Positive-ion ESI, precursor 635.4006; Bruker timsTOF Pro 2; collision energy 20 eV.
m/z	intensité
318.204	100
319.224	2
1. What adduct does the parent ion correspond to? [2M+H]+
2. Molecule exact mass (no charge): 317.1964
3. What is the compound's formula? C15H23N7O
4. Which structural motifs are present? amide, tertiary amine, piperidine, pyrimidine
5. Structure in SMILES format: C1CC(Nc2cc(C)nc3ncnn23)CCN1CC(=O)N(C)C
6. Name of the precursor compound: N,N-dimethyl-2-[4-({5-methyl-[1,2,4]triazolo[1,5-a]pyrimidin-7-yl}amino)piperidin-1-yl]acetamide
